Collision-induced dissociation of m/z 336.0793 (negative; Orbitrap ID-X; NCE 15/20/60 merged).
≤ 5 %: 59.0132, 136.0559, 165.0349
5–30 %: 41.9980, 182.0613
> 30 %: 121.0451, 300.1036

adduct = [M+Cl]-
formula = C17H16FNO3
smiles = c1ccc(F)cc1C(CC(=O)O)NC(=O)Cc1ccccc1
